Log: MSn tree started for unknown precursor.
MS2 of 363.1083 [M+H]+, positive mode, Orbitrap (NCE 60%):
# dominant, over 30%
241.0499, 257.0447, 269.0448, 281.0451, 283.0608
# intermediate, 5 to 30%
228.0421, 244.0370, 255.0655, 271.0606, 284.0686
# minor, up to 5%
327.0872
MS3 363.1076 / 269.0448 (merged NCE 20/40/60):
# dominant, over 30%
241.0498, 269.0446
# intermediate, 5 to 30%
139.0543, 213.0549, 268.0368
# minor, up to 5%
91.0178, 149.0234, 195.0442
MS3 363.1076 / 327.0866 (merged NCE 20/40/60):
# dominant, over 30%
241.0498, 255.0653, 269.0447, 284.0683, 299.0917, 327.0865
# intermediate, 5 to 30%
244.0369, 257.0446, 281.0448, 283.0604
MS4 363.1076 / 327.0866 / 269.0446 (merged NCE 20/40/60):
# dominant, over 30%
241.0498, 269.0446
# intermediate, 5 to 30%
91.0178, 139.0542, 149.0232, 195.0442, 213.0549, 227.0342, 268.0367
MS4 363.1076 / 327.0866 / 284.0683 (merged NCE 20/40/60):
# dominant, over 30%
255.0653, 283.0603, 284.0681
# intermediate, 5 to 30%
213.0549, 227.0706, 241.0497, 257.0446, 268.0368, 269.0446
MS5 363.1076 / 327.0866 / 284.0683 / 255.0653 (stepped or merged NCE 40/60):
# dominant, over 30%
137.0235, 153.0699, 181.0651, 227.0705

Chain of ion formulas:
C18H19O8+, minus C3H10O3 gives C15H9O5+
C18H19O8+, minus H4O2 gives C18H15O6+, minus C3H6O gives C15H9O5+
C18H19O8+, minus H4O2 gives C18H15O6+, minus C2H3O gives C16H12O5+, minus CHO gives C15H11O4+
{"formula": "C18H18O8", "class": "Organoheterocyclic compounds > Benzopyrans > 1-benzopyrans", "smiles": "OCC(c1c(O)cc(OC)c2c(=O)c3c(O)cccc3oc12)C(O)CO", "name": "Secosterigmatocystin"}
